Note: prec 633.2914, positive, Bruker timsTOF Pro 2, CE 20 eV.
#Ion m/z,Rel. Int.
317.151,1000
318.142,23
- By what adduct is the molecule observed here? [2M+H]+
- State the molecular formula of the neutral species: C17H20N2O4
- Formula, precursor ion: C34H41N4O8+
